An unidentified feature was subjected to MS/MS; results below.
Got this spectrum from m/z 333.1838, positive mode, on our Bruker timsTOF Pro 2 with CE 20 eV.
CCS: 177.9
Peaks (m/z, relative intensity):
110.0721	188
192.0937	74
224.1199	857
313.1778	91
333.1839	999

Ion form [M+H]+; neutral M computed as 333.1838 - 1.0073 = 332.1765.
Got 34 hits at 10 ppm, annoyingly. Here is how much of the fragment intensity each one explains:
C16H21FN6O +1.3 ppm, 100%
C13H22F2N6O2 -2.1 ppm, 94%
C14H26FN4O2P -3.7 ppm, 100%
C20H25FO3 -6.8 ppm, 94%
C9H26FN6O4P +8.4 ppm, 100%
Tie-break: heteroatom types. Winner C16H21FN6O (+1.3 ppm, RDBE 9); runner-up C14H26FN4O2P needs more element kinds.
MS2 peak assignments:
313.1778 C16H21N6O+, loss of hydrogen fluoride (FH)
224.1199 C11H15FN3O+, loss of C5H7N3
192.0937 C10H11FN3+, loss of C6H11N3O
Result: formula C16H21FN6O, SMILES CCc1ncnc(N2CC(OC)CC2c2nnc3n2CCC3)c1F
